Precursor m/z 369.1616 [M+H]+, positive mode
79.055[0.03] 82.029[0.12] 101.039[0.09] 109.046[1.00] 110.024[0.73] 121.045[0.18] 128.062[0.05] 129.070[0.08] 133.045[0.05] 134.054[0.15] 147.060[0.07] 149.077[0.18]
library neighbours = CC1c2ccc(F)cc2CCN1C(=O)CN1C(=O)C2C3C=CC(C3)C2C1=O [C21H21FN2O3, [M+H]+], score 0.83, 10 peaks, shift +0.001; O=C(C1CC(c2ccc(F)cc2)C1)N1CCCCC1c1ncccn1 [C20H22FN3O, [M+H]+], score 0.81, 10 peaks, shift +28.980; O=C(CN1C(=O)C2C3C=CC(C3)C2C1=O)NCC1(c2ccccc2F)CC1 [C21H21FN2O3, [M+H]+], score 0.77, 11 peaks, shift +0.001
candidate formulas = C21H21FN2O3 (+1.9 ppm), C10H24ClF3N6O3 (-2.0 ppm), C24H20N2O2 (+5.0 ppm), C11H22ClF5N6 (+7.8 ppm); 83 CHNOPSFCl formulas within 10 ppm
formula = C21H21FN2O3
diagnostic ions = 109.046 = fluorobenzyl
groups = amide; imide; benzene ring; aryl fluoride
smiles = O=C(CN1C(=O)C2C3C=CC(C3)C2C1=O)NCC1(c2cccc(F)c2)CC1
instrument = Bruker timsTOF Pro 2
collision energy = 60 eV
ccs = 182.9
